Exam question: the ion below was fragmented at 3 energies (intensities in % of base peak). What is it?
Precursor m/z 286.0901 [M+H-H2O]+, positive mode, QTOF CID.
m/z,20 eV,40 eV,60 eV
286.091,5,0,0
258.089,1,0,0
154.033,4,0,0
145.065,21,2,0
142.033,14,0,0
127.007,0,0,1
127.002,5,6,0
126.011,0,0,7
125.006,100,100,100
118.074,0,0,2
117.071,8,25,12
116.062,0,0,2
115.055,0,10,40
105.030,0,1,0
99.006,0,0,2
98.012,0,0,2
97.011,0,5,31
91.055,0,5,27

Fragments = 145.065 C10H9O+; 142.033 C6H8NOS+; 125.006 C6H5OS+; 117.071 C9H9+; 115.055 C9H7+; 97.011 C5H5S+; 91.055 C7H7+
Formula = C16H17NO3S
Smiles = C(=O)(NCC(Cc1ccccc1)C(=O)O)c1sccc1C
